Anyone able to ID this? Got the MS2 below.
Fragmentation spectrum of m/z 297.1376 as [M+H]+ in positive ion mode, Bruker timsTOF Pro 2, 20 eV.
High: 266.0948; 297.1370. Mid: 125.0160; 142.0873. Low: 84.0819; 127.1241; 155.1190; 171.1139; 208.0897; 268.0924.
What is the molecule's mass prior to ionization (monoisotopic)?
296.1292
Formula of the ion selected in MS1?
C15H22ClN2O2+
Fragmentation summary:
266.0948 C14H17ClNO2+; 208.0897 C12H15ClN+; 142.0873 C7H12NO2+; 127.1241 C7H15N2+; 125.0160 C7H6Cl+
Which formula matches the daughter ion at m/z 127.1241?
C7H15N2+
Parent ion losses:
CH5N (methylamine) to 266.0948
Is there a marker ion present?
125.0160 = chlorobenzyl
Candidate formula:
C15H21ClN2O2
From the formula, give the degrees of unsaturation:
6
Predicted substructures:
amide; secondary amine; benzene ring; pyrrolidine; aryl chloride
In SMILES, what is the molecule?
CNCC1CCCN1C(=O)COCc1ccccc1Cl
